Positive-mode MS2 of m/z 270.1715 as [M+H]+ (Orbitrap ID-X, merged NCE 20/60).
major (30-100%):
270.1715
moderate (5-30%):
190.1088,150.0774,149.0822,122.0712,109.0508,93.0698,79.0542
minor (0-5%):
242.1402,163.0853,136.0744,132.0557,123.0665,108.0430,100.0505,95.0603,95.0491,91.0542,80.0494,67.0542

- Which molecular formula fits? C15H19N5
- Top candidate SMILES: Cc1nc(NCC2CC3C=CC2CC3)cc2nncn12
